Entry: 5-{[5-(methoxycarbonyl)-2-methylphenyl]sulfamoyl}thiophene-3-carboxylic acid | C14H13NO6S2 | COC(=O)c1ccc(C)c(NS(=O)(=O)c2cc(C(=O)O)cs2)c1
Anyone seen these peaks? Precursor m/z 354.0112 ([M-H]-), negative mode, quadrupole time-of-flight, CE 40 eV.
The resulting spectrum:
s above 30% of base peak at m/z 164.072.
m 5-30% at m/z 105.059,149.048.
w below 5% at m/z 126.986.
Collision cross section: 176.3
